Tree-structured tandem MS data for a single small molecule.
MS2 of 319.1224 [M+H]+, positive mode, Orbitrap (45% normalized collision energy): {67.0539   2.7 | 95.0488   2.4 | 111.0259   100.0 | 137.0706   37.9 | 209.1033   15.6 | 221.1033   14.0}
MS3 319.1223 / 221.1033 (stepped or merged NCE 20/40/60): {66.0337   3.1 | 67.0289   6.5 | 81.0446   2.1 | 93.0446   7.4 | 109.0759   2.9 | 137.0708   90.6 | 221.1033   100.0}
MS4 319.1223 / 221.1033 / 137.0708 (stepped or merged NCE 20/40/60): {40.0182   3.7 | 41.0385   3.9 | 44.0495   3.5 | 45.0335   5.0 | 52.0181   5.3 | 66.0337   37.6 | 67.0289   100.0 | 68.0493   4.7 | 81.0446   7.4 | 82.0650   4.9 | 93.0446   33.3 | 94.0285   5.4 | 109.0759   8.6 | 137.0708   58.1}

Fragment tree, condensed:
C15H19N4O2S+, minus C5H6S gives C10H13N4O2+
formula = C15H18N4O2S
smiles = c1(N2CCOCC2)cc(C(=O)NCCc2cccs2)ncn1
